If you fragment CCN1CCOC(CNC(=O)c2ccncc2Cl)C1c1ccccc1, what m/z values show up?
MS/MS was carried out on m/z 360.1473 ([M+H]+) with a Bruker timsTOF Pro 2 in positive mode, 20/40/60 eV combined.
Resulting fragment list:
strong (>30%): 72.081 139.990 204.139 360.148
medium (5-30%): 91.054 111.995 117.070
Collision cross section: 183.8
